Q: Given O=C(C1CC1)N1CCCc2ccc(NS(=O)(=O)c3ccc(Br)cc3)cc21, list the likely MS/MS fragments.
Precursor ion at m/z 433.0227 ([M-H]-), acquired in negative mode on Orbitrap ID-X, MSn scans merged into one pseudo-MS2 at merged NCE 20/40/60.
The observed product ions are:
<peaks>
(41.9984, 2) <CNO->
(78.9188, 75) <Br->
(96.9295, 3)
(119.0615, 18)
(143.0614, 13) <C9H7N2->
(144.0693, 4) <C9H8N2->
(145.0771, 13) <C9H9N2->
(146.0485, 12)
(147.0927, 100) <C9H11N2->
(187.0875, 21) <C11H11N2O->
(215.1188, 94) <C13H15N2O->
(218.9119, 16) <C6H4BrO2S->
(301.0345, 52)
(362.9806, 13) <C15H12BrN2O2S->
(433.0227, 17) <C19H18BrN2O3S->
</peaks>
